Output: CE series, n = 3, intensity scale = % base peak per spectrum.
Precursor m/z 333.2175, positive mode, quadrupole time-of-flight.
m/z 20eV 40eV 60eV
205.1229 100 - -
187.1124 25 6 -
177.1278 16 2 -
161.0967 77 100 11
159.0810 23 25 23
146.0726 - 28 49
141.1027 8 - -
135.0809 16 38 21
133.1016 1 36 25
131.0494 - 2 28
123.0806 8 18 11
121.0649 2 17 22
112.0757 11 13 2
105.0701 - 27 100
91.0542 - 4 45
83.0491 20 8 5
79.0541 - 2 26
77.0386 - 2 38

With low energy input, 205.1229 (C13H17O2+) is the prominent product ion; with high energy input, 105.0701 (C8H9+) is.
Anyone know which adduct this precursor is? [M+H]+. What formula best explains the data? C19H28N2O3. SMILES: Cc1ccc(CNC(=O)N(C)C2CCC2)c(OCC2CCCO2)c1.
